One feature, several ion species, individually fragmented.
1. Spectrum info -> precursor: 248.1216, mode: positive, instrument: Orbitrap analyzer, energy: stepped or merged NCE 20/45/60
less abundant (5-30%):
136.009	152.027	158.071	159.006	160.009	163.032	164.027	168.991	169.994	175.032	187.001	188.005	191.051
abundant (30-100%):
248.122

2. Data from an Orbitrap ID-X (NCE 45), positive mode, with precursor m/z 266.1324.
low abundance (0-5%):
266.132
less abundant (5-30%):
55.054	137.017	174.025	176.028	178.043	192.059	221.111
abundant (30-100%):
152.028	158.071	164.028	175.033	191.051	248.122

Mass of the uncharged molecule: 265.1249 from 248.1216 as [M+H-H2O]+, 265.1251 from 266.1324 as [M+H]+.
Elemental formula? C13H19N3OS. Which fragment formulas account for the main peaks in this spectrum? from the [M+H-H2O]+ precursor, 191.051 C9H9N3S+; 175.032 C9H7N2S+; 164.027 C7H6N3S+; 163.032 C8H7N2S+; 160.009 C8H4N2S+. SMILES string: s1ccc2ncnc(NCC(O)CC(C)(C)C)c12. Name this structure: 4,4-dimethyl-1-({thieno[3,2-d]pyrimidin-4-yl}amino)pentan-2-ol.
